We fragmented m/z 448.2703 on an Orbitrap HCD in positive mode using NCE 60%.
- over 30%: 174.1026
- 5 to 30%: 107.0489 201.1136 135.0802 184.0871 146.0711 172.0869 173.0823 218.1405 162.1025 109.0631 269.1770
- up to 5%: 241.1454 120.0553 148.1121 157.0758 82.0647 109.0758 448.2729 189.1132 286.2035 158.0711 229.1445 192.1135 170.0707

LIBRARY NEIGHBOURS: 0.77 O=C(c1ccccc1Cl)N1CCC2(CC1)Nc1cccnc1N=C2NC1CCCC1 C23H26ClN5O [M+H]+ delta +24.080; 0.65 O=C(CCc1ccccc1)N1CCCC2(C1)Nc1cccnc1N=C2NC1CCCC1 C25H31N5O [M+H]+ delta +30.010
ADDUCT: [M+H]+
FORMULA: C26H33N5O2
FRAGMENTS: 201.1136 C11H13N4+, 184.0871 C11H10N3+, 174.1026 C10H12N3+, 173.0823 C9H9N4+, 172.0869 C10H10N3+, 146.0711 C8H8N3+, 135.0802 C9H11O+, 107.0489 C7H7O+
DIAGNOSTIC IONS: 107.0489 = hydroxybenzyl
SMILES: CCOc1ccc(CC(=O)N2CCC3(CC2)Nc2cccnc2N=C3NC2CCCC2)cc1
NAME: 1-[3'-(CYCLOPENTYLAMINO)-1'H-SPIRO[PIPERIDINE-4,2'-PYRIDO[2,3-B]PYRAZIN]-1-YL]-2-(4-ETHOXYPHENYL)ETHAN-1-ONE
